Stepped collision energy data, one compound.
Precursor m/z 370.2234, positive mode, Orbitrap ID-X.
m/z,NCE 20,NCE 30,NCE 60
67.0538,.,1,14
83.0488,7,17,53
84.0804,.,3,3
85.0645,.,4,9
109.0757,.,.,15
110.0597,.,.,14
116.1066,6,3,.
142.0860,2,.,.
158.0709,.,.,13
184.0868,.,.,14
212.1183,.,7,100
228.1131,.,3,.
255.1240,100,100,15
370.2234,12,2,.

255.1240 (C14H15N4O+) dominates at low energy and 212.1183 (C13H14N3+) at high energy.
{"adduct": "[M+H]+", "formula": "C20H27N5O2", "smiles": "CN(C(=O)N1CCC(c2nc(-c3ccccc3)n[nH]2)CC1)C1CCOCC1"}
